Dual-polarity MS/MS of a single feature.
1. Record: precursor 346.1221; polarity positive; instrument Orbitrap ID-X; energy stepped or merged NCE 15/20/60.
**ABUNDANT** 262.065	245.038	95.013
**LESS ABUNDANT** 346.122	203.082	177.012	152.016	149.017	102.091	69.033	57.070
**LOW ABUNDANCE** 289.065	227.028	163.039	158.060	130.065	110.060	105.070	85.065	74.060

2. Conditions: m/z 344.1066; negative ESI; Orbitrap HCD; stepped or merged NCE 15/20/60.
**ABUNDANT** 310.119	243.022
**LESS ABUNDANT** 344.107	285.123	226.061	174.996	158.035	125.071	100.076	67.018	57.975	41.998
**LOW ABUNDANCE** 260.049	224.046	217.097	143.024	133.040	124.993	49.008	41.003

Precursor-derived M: 345.1148 from 346.1221 as [M+H]+, 345.1139 from 344.1066 as [M-H]-.
formula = C17H19N3O3S
fragments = from the [M-H]- precursor, 243.022 C12H7N2O2S-, 174.996 C8H3N2OS-, 100.076 C5H10NO-, 67.018 C4H3O-, 57.975 CNS-
smiles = CCCCC(=O)NC(=S)Nc1cccc(NC(=O)c2ccco2)c1
name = N-(3-{[(pentanoylamino)carbothioyl]amino}phenyl)-2-furamide
